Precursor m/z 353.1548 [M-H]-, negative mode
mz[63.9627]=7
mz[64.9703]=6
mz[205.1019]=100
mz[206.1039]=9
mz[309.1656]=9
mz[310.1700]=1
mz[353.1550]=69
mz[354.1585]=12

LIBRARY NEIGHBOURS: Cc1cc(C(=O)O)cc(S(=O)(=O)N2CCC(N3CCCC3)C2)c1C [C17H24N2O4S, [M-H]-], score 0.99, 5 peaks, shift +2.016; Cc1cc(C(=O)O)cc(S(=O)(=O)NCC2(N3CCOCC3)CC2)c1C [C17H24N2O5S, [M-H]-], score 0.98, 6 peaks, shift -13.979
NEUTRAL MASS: 354.1613
CANDIDATE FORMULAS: C17H32ClFS2 (+0.8 ppm), C15H20F2N6O2 (+1.4 ppm), C17H26N2O4S (+2.1 ppm), C15H23FN6OS (-4.9 ppm), C13H28ClN4O3P (+9.4 ppm); 62 CHNOPSFCl formulas within 10 ppm
FORMULA: C17H26N2O4S
PRECURSOR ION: C17H25N2O4S-
FRAGMENTS: 309.1656 C16H25N2O2S-, 205.1019 C8H17N2O2S-, 64.9703 HO2S-, 63.9627 O2S-
SMILES: c1c(C(=O)O)ccc(CC)c1S(=O)(=O)N1CCN(CC(C)C)CC1
INSTRUMENT: Bruker timsTOF Pro 2
COLLISION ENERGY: stepped 20/40/60 eV
CCS: 190.3
